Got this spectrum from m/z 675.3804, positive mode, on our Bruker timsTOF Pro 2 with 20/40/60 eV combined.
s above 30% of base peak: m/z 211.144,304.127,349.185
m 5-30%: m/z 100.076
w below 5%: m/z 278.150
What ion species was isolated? [2M+Na]+. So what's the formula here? C15H26N4O4. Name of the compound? 3-ethyl-1-{2-[2-(morpholine-4-carbonyl)piperidin-1-yl]acetyl}urea. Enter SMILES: CCNC(=O)NC(=O)CN1CCCCC1C(=O)N1CCOCC1.
